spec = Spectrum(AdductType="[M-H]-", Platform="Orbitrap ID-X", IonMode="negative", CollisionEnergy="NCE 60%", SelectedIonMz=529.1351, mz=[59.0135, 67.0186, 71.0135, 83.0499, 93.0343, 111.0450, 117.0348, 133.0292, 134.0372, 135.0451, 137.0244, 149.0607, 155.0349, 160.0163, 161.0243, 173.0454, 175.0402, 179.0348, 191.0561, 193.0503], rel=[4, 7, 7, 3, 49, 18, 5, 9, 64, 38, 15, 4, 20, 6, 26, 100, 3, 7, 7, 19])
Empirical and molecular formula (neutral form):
C26H26O12
Functional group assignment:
carboxylic acid; ester; phenol; alcohol; methoxy; benzene ring
Which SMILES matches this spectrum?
c1cc(OC)c(O)cc1C=CC(=O)OC1C(O)CC(O)(C(=O)O)CC1OC(=O)C=Cc1ccc(O)c(O)c1
